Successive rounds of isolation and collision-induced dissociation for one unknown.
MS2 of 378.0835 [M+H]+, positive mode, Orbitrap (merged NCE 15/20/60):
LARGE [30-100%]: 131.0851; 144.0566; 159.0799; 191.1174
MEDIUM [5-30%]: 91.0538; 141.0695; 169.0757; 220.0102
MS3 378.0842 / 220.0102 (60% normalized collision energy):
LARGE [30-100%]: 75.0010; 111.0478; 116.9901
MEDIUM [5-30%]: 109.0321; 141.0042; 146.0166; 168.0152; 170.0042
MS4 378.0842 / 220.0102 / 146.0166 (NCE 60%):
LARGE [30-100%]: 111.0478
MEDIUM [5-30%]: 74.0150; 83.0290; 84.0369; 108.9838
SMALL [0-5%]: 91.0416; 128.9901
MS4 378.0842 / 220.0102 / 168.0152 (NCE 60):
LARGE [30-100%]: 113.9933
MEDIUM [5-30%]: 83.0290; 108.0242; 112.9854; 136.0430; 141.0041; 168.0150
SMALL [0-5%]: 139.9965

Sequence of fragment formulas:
C18H18ClFN3OS+, minus C11H10O gives C7H8ClFN3S+, minus CH2N2S gives C6H6ClFN+
C18H18ClFN3OS+, minus C11H10O gives C7H8ClFN3S+, minus ClH3N gives C7H5FN2S+
{"formula": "C18H17ClFN3OS", "class": "Benzene and substituted derivatives / Halobenzenes", "smiles": "Cc1ccc(C2CC2C(=O)NNC(=S)Nc2ccc(F)c(Cl)c2)cc1"}
